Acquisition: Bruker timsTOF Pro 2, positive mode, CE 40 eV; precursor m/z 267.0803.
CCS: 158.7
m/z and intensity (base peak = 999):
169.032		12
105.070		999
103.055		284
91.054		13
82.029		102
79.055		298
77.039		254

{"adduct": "[M+H]+", "neutral_mass": "266.0725", "fragments": "105.070 C8H9+, 103.055 C8H7+, 82.029 C4H4NO+, 79.055 C6H7+, 77.039 C6H5+", "diagnostic_ions": "77.039 = phenyl", "formula": "C12H14N2O3S", "rdbe": "7", "groups": "sulfonamide, benzene ring", "smiles": "CCc1ccccc1S(=O)(=O)NCc1cocn1", "name": "2-ethyl-N-[(1,3-oxazol-4-yl)methyl]benzene-1-sulfonamide"}
